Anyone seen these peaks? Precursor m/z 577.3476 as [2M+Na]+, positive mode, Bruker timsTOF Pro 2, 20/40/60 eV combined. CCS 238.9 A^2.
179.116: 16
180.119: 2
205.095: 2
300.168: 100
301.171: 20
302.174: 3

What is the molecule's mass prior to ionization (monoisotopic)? 277.1790
Formula: C15H23N3O2
Fragment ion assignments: 300.168 C15H23N3NaO2+, 179.116 C8H16N2NaO+
Which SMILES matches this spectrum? Cc1cc(C)c(C(=O)NC2(CC(N)=O)CCCCC2)[nH]1
What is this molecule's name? N-[1-(carbamoylmethyl)cyclohexyl]-3,5-dimethyl-1H-pyrrole-2-carboxamide
